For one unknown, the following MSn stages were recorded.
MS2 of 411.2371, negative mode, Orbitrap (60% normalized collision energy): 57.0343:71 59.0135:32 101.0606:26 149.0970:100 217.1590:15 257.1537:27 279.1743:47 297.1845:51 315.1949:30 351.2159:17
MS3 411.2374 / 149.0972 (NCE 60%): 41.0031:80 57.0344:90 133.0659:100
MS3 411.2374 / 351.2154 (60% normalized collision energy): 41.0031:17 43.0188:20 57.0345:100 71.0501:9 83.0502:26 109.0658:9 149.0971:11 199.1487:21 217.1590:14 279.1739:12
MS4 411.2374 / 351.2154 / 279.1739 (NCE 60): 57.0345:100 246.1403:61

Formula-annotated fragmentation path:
C22H35O7-, minus C12H22O6 gives C10H13O-
C22H35O7-, minus C2H4O2 gives C20H31O5-
1. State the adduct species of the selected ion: [M-H]-
2. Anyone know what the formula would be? C22H36O7
3. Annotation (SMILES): C1C(O)C2(O)C(CC(O)C2(C)C)C(C)(O)C2CCC3C(OC(C)=O)C12CC3(C)O
4. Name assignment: Grayanotoxin i
